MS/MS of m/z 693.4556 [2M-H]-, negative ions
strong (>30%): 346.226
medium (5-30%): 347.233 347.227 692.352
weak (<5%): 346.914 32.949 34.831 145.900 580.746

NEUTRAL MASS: 347.2321
FORMULA: C18H29N5O2
PRECURSOR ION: C36H57N10O4-
INSTRUMENT: Bruker timsTOF Pro 2
COLLISION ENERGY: 20 eV
CCS: 261.5
